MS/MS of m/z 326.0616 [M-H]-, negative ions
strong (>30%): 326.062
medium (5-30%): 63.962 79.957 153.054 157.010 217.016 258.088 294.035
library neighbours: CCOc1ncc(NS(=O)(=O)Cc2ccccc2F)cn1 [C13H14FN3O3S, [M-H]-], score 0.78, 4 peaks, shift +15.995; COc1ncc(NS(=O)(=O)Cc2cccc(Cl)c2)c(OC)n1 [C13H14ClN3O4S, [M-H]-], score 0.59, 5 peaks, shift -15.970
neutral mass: 327.0689
formula: C13H14FN3O4S
fragments: 294.035 C12H9FN3O3S-; 217.016 C6H7N3O4S-; 153.054 C6H7N3O2-; 79.957 O3S-; 63.962 O2S-
smiles: COc1ncc(NS(=O)(=O)Cc2ccccc2F)c(OC)n1
instrument: Orbitrap ID-X
collision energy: 20% (normalized)
